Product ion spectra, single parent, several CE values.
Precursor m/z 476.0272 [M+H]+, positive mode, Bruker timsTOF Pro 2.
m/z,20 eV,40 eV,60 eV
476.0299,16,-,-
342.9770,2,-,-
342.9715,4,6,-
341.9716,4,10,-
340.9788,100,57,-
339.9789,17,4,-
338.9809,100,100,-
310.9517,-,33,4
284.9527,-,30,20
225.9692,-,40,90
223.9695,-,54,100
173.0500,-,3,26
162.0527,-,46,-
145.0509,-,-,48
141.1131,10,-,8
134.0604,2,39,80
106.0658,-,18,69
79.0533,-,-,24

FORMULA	C20H18BrN3O4S
SMILES	CCn1c(SC(C)C(=O)Nc2ccc3c(c2)OCO3)nc2ccc(Br)cc2c1=O
